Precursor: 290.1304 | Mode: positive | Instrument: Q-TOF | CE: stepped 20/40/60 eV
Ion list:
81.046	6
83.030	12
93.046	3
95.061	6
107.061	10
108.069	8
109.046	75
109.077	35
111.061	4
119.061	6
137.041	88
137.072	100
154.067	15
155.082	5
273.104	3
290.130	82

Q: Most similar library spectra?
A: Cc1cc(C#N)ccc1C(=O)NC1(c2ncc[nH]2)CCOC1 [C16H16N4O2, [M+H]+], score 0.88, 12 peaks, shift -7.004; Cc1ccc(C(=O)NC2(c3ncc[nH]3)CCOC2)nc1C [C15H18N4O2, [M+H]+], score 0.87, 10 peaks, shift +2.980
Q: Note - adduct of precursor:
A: [M+H]+
Q: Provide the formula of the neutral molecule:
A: C15H16FN3O2
Q: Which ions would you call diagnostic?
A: 109.046 = fluorobenzyl
Q: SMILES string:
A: Cc1c(F)cccc1C(=O)NC1(c2ncc[nH]2)CCOC1
